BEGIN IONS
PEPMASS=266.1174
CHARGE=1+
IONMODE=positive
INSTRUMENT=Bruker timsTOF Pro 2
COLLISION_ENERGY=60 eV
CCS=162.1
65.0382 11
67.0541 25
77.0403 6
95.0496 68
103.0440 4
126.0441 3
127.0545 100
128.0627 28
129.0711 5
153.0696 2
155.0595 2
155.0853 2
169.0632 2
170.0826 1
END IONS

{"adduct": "[M+H]+", "precursor_ion": "C17H16NO2+", "fragments": "129.0711 C10H9+, 128.0627 C10H8+, 127.0545 C10H7+, 103.0440 C7H5N+, 95.0496 C6H7O+, 77.0403 C6H5+, 67.0541 C5H7+, 65.0382 C5H5+", "formula": "C17H15NO2", "rdbe": "11", "smiles": "CC(NC(=O)c1ccc2ccccc2c1)c1ccco1", "name": "N-[1-(furan-2-yl)ethyl]naphthalene-2-carboxamide"}
